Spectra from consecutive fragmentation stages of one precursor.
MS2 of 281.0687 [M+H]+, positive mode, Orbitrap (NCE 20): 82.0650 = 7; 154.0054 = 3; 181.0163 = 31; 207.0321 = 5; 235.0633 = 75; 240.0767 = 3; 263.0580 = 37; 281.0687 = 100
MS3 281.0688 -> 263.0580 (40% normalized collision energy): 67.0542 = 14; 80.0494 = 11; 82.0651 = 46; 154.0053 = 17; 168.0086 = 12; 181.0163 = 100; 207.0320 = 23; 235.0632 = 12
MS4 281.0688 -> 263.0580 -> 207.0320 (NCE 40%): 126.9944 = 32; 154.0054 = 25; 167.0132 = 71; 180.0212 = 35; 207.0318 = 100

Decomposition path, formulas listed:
C13H14ClN2O3+ -(H2O)-> C13H12ClN2O2+ -(C3H4O)-> C10H8ClN2O+
{"formula": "C13H13ClN2O3", "smiles": "o1nc(N2CCC(C(=O)O)CC2)c2cc(Cl)ccc12"}
